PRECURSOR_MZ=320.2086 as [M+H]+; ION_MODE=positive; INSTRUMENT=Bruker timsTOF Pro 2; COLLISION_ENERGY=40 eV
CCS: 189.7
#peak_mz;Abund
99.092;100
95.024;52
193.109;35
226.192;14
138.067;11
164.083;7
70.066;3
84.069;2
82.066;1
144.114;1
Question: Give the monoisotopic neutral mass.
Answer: 319.2008
Question: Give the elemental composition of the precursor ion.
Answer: C16H26N5O2+
Question: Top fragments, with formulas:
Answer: 193.109 C9H13N4O+, 99.092 C5H11N2+, 95.024 C4H3N2O+
Question: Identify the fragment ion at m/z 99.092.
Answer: C5H11N2+
Question: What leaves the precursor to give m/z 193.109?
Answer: C7H13NO
Question: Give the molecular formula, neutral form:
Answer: C16H25N5O2
Question: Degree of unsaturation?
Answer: 7
Question: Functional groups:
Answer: amide, tertiary amine, piperazine, pyrazole
Question: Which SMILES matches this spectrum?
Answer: O=C(CN1CCN(C(=O)c2cn[nH]c2)CC1)NC1CCCCC1
